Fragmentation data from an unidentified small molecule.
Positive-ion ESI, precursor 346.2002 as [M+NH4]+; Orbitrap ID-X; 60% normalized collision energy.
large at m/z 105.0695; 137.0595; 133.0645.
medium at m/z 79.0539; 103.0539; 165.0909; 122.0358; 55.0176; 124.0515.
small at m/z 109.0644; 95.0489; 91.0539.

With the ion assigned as [M+NH4]+, the free molecule has mass 346.2002 - 18.0338 = 328.1664.
20 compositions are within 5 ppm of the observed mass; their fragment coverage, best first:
C14H25N4O3P -0.2 ppm, 100%
C13H21FN6O3 +1.4 ppm, 98%
C20H24O4 -3.3 ppm, 98%
C18H23F3O2 +4.1 ppm, 98%
C16H20N6O2 +4.9 ppm, 98%
Tie-break: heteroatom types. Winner C20H24O4 (-3.3 ppm, RDBE 9); runner-up C14H25N4O3P needs more element kinds.
Formulas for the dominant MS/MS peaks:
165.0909 C10H13O2+, loss of C10H15NO2
137.0595 C8H9O2+, loss of C12H19NO2
133.0645 C9H9O+, loss of C11H19NO3
122.0358 C7H6O2+, loss of C13H22NO2
105.0695 C8H9+, loss of C12H19NO4
103.0539 C8H7+, loss of C12H21NO4
79.0539 C6H7+, loss of C14H21NO4
Result: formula C20H24O4, SMILES COc1cc(CC(C)Oc2ccc(CC=C)cc2OC)ccc1O
